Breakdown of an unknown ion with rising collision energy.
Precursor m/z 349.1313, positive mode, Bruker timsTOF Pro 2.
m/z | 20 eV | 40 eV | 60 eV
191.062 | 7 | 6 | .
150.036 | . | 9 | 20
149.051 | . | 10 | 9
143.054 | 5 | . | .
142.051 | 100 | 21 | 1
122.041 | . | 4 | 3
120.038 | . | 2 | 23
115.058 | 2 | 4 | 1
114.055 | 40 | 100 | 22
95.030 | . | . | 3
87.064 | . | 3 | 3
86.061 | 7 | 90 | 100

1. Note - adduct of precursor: [M+H]+
2. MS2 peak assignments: 150.036 C8H5FNO+; 114.055 C5H8NO2+; 86.061 C4H8NO+
3. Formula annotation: C16H17FN4O4
4. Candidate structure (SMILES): Cc1nc(C(NC(=O)CN2CCOCC2=O)c2ccccc2F)no1
